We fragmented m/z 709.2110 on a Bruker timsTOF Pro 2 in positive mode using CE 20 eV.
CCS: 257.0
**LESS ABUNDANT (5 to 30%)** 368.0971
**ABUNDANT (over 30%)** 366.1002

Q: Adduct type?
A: [2M+Na]+
Q: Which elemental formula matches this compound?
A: C16H17N5O2S
Q: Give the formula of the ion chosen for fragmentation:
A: C32H34N10NaO4S2+
